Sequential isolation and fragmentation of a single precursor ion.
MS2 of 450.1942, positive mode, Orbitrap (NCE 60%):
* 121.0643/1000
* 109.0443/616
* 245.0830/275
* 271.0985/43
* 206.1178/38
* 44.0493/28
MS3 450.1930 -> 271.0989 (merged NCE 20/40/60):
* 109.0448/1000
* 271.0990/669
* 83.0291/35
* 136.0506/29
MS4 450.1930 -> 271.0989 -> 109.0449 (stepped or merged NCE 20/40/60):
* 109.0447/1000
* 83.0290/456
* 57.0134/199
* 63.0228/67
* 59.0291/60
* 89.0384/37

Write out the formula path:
C24H25FN5O3+ -(C10H13NO2)-> C14H12FN4O+ -(C7H6N4O)-> C7H6F+
adduct	[M+H]+
formula	C24H24FN5O3
smiles	COc1ccc(CCC(=O)NCCn2ncc3c(=O)n(Cc4ccccc4F)cnc32)cc1
